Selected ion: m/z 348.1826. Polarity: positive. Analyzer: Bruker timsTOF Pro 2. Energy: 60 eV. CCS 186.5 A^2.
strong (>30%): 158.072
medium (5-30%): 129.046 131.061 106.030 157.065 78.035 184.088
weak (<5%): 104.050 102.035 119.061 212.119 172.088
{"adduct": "[M+H]+", "candidate_formulas": "C20H21N5O (+2.1 ppm), C15H27FN3O3P (-6.0 ppm), C13H28ClF2N3O3 (-9.8 ppm); 40 CHNOPSFCl formulas within 10 ppm", "formula": "C20H21N5O", "smiles": "c1cccc2ncnc(N3CCC(N(C)C(=O)c4ccncc4)CC3)c12"}
